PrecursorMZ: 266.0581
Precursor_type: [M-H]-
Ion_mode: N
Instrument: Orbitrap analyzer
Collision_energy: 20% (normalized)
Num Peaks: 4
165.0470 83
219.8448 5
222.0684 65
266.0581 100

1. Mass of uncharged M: 267.0662
2. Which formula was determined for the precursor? C13H13ClNO3-
3. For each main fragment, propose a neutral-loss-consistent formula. 222.0684 C12H13ClNO-, 165.0470 C10H10Cl-
4. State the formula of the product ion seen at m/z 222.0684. C12H13ClNO-
5. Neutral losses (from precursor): CO2 (carbon dioxide) to 222.0684
6. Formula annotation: C13H14ClNO3
7. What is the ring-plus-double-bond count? 7
8. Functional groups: carboxylic acid, lactam, benzene ring, aryl chloride
9. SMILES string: CN1C(=O)CCC(C(=O)O)C1c1cccc(Cl)c1
